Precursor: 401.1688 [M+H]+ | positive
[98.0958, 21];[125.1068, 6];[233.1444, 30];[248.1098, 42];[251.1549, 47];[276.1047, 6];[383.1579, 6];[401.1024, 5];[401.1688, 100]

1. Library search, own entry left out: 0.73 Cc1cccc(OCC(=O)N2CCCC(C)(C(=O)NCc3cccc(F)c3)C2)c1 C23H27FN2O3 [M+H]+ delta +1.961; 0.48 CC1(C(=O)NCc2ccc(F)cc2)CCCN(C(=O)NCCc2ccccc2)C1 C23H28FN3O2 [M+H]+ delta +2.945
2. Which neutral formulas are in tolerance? C15H33N2O4PS2 (-1.0 ppm), C22H25FN2O2S (-1.4 ppm), C25H24N2OS (+1.5 ppm), C17H34ClO4PS (+2.8 ppm), C22H22F2N2O3 (+4.2 ppm); 62 CHNOPSFCl formulas within 5 ppm
3. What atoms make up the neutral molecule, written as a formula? C22H25FN2O2S
4. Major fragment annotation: 251.1549 C14H20FN2O+, 248.1098 C14H18NOS+, 233.1444 C14H18FN2+
5. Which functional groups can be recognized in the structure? amide, thioether, benzene ring, piperidine, aryl fluoride
6. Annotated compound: N-[(3-FLUOROPHENYL)METHYL]-3-METHYL-1-[2-(PHENYLSULFANYL)ACETYL]PIPERIDINE-3-CARBOXAMIDE
7. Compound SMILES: CC1(C(=O)NCc2cccc(F)c2)CCCN(C(=O)CSc2ccccc2)C1
8. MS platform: Orbitrap ID-X
9. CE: NCE 20%
